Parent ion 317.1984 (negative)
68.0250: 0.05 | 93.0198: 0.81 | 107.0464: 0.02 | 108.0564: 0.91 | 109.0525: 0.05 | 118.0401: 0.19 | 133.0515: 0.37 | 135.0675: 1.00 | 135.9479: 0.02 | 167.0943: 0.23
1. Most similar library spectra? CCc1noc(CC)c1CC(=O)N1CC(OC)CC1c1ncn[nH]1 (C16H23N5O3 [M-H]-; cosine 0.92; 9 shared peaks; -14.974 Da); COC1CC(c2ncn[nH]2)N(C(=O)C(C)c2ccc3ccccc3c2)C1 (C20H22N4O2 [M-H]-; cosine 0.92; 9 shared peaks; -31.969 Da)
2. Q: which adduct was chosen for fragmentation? [M-H]-
3. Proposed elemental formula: C17H26N4O2
4. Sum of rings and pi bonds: 7
5. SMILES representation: COC1CC(c2ncn[nH]2)N(C(=O)C=C2CCC(C)(C)CC2)C1
6. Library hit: 2-(4,4-dimethylcyclohexylidene)-1-[(2S,4R)-4-methoxy-2-(1H-1,2,4-triazol-5-yl)pyrrolidin-1-yl]ethan-1-one
7. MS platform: Bruker timsTOF Pro 2
8. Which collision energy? 60 eV
9. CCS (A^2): 188.0
